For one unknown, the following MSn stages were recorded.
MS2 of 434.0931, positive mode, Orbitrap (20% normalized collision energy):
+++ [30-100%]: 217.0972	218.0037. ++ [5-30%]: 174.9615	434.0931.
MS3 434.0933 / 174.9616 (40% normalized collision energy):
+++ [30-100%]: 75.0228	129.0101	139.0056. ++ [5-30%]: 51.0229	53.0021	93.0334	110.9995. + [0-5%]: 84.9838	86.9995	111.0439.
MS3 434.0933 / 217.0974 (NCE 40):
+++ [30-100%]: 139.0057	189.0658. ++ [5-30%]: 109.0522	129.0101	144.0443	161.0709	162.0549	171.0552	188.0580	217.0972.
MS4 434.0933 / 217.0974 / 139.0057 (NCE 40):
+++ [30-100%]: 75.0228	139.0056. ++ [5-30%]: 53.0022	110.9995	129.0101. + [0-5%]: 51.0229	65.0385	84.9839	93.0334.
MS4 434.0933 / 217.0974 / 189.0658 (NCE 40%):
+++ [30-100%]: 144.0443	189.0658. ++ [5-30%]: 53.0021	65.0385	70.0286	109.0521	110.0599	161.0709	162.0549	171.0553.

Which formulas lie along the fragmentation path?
C20H21ClN3O4S+, minus C14H17N3O2 gives C6H4ClO2S+
C20H21ClN3O4S+, minus C8H8ClNO2S gives C12H13N2O2+, minus C2H4 gives C10H9N2O2+
{"adduct": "[M+H]+", "formula": "C20H20ClN3O4S", "smiles": "CCOc1ccc(-c2ccc(OCCNS(=O)(=O)c3ccccc3Cl)nn2)cc1"}
